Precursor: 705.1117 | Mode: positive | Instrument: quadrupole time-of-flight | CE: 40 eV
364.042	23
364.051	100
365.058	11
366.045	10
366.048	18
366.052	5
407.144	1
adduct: [2M+Na]+
formula: C12H15N5O3S2
rdbe: 8
